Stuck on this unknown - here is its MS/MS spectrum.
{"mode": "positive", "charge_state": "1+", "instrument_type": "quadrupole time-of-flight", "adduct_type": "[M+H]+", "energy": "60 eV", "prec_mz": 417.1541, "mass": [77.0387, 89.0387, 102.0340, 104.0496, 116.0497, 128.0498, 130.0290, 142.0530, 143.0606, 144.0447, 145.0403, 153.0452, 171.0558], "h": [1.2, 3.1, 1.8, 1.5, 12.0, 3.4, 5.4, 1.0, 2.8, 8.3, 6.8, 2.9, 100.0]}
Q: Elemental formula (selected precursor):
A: C21H20F3N4O2+
Q: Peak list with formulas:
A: 171.0558 C10H7N2O+, 144.0447 C9H6NO+, 130.0290 C8H4NO+, 128.0498 C9H6N+, 116.0497 C8H6N+, 89.0387 C7H5+
Q: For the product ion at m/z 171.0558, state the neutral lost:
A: C11H13F3N2O
Q: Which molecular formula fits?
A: C21H19F3N4O2
Q: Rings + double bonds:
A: 13
Q: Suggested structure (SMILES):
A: CN(Cc1ccc(C(=O)NCC(F)(F)F)cc1)C(=O)c1ccccc1-n1cccn1
